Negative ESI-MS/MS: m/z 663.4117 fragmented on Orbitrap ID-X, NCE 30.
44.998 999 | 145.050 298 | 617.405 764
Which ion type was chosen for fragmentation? [M+HCOO]-. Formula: C36H58O8. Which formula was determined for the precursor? C37H59O10-. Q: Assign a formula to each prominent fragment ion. 617.405 C36H57O8-, 44.998 CHO2-. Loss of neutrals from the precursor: CH2O2 (formic acid from the adduct) to 617.405. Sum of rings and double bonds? 8. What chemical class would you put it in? Lipids and lipid-like molecules / Prenol lipids. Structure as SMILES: CC1OC(OC2CCC3(C)C(CCC4(C)C3C=CC35OCC6(CCC(C)(C)CC63)C(O)CC45C)C2(C)CO)C(O)C(O)C1O. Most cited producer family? Apiaceae.
